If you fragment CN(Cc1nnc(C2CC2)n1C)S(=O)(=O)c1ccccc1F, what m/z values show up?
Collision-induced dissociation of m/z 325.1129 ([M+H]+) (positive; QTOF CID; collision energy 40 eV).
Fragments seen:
strong (>30%): 136.0878 137.0954 151.0987 158.9920 [C6H4FO2S+] 122.0722
medium (5-30%): 165.1145 124.0877 95.0298 [C6H4F+]
Collision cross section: 170.2
